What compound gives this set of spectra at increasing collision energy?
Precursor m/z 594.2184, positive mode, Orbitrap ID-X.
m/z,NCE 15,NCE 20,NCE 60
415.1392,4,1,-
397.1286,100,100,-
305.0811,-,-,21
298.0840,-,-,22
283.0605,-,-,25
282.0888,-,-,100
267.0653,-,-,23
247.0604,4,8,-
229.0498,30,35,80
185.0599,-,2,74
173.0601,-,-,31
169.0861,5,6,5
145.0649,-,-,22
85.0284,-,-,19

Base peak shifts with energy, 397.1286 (C22H21O7+) first, then 282.0888 (C17H14O4+) at the top of the ramp.
{"adduct": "[M+NH4]+", "fragments": "397.1286 C22H21O7+, 305.0811 C19H13O4+, 298.0840 C17H14O5+, 283.0605 C16H11O5+, 282.0888 C17H14O4+, 267.0653 C16H11O4+, 229.0498 C13H9O4+, 185.0599 C12H9O2+", "formula": "C28H32O13", "np_class": "Shikimates and Phenylpropanoids / Lignans", "name": "Podophyllotoxin 4-O-glucoside", "smiles": "COc1cc(C2c3cc4c(cc3C(OC3OC(CO)C(O)C(O)C3O)C3COC(=O)C23)OCO4)cc(OC)c1OC", "reported_from": "Sinopodophyllum hexandrum, Linum flavum, Linum catharticum, Linum cariense"}
